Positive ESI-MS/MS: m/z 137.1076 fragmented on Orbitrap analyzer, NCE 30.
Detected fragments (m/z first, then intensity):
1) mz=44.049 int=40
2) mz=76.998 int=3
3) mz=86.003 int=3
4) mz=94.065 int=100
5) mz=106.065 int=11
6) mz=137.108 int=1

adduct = [M+H]+
candidate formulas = C8H12N2 (+2.0 ppm)
formula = C8H12N2
precursor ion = C8H13N2+
fragments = 106.065 C7H8N+; 94.065 C6H8N+; 44.049 C2H6N+
neutral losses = CH5N (methylamine) to 106.065
smiles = CNCCc1ccccn1
name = betahistine
reported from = Caenorhabditis elegans
